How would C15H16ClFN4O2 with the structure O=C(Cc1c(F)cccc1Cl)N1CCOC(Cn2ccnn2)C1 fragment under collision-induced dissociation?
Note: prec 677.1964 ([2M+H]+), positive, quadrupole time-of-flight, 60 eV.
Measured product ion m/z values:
Abundant, 30-100%: [100.076]
Less abundant, 5-30%: [214.043 169.112 86.061 256.054 98.061]
Low abundance, 0-5%: [72.081 212.027 82.067 192.059]
